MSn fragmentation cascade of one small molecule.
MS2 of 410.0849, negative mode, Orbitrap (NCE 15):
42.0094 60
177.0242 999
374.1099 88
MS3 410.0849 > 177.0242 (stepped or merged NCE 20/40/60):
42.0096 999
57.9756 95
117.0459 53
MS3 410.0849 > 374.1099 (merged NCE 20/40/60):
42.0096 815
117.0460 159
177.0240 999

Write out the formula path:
C20H17ClN5OS- -(C13H12ClNO)-> C7H5N4S-
C20H17ClN5OS- -(ClH)-> C20H16N5OS-
Question: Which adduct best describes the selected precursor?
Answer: [M+Cl]-
Question: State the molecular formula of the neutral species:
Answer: C20H17N5OS
Question: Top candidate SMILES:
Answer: O=C(CCSc1nnnn1-c1ccccc1)Nc1cccc2ccccc12
